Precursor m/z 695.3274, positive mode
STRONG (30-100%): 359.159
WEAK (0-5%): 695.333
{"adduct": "[2M+Na]+", "formula": "C17H24N2O5", "fragments": "359.159 C17H24N2NaO5+", "instrument": "Bruker timsTOF Pro 2", "collision_energy": "20 eV", "ccs": "251.1"}
